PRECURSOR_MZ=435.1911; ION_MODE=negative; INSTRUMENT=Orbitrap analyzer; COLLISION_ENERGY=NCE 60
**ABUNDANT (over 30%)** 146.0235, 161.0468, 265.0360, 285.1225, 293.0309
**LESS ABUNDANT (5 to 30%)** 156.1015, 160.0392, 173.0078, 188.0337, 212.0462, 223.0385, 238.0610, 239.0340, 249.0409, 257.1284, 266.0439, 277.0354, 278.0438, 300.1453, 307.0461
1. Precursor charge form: [M-H]-
2. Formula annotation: C25H28N2O5
3. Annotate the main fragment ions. 307.0461 C17H9NO5-, 300.1453 C17H20N2O3-, 285.1225 C16H17N2O3-, 278.0438 C16H8NO4-, 257.1284 C15H17N2O2-, 188.0337 C10H6NO3-, 160.0392 C9H6NO2-
4. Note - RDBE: 13
5. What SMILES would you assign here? COc1ccc(-c2c(NC(=O)CN3CCC(C)CC3)oc3ccccc3c2=O)cc1OC
